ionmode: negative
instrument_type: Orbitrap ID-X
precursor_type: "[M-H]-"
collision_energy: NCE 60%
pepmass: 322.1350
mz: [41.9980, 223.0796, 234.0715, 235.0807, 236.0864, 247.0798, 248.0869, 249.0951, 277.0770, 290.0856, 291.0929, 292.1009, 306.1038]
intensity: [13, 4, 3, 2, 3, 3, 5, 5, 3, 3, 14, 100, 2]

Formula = C19H18FN3O
Precursor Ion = C19H17FN3O-
Neutral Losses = CH5N (methylamine) to 291.0929
Diagnostic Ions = 41.9980 = cyanate
Rdbe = 12
Smiles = c1c(F)cc2c3c(c(-c4ccc(CNC)cc4)[nH]c13)CCNC2=O
Name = Rucaparib
